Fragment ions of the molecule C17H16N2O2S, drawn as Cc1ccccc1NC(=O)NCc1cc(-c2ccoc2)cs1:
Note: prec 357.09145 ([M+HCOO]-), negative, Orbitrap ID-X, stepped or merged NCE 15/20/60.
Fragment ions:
strong (>30%): 44.99769 106.06573 [C7H8N-] 204.01140 [C10H6NO2S-] 311.08495 [C17H15N2O2S-]
medium (5-30%): 149.00614 [C8H5OS-]
